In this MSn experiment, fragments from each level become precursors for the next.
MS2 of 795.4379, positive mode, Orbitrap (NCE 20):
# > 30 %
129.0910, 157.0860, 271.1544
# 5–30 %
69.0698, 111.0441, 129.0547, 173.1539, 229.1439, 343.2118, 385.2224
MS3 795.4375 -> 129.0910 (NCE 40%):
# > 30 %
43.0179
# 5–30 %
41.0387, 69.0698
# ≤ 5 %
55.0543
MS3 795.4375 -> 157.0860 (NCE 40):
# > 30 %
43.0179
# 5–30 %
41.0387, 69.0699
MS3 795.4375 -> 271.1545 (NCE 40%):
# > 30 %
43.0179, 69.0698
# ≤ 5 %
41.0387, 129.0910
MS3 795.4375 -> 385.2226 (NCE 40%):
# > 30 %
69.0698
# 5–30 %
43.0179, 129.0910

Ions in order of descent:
C38H67O17+ -(C31H54O15)-> C7H13O2+
C38H67O17+ -(C30H54O14)-> C8H13O3+
C38H67O17+ -(C24H44O12)-> C14H23O5+
C38H67O17+ -(C18H34O10)-> C20H33O7+
ADDUCT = [M+H]+
FORMULA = C38H66O17
SMILES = CCC(C)C(OC(C)=O)C(=O)OC(C(=O)OC(C(=O)OC(C(=O)OC(C(=O)OCC(O)C(O)C(O)C(O)CO)C(C)CC)C(C)CC)C(C)CC)C(C)CC
